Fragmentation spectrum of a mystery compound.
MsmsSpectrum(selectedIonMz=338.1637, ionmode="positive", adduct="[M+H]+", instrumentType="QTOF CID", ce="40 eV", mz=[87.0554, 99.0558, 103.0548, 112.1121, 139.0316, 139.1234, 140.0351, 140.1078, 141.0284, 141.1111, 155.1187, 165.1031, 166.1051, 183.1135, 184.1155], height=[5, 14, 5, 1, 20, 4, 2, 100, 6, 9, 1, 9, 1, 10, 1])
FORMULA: C17H24ClN3O2
SMILES: CC(NC(=O)NCCN1CCCCCC1=O)c1ccccc1Cl
